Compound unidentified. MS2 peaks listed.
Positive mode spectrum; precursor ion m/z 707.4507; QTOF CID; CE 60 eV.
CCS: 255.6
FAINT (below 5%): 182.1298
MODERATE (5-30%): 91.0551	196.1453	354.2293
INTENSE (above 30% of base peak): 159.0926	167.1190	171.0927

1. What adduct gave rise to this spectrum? [2M+H]+
2. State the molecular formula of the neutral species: C20H27N5O
3. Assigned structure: CN1CCC2(CCN(C(=O)NCc3cnn(Cc4ccccc4)c3)C2)C1
